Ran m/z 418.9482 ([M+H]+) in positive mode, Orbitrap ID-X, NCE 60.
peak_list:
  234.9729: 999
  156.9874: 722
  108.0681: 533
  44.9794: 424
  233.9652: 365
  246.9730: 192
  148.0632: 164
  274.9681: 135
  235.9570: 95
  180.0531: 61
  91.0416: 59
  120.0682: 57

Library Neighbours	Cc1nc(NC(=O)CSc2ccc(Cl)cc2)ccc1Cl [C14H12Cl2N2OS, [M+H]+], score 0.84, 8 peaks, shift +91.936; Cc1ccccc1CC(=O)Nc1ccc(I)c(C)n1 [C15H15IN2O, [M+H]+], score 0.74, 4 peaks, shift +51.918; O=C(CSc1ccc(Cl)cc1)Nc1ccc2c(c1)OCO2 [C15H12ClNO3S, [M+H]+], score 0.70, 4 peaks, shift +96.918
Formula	C14H12ClIN2OS
Fragments	156.9874 C7H6ClS+, 108.0681 C6H8N2+, 44.9794 CHS+
Groups	amide, thioether, benzene ring, pyridine, aryl chloride
Smiles	Cc1cc(I)cnc1NC(=O)CSc1ccc(Cl)cc1
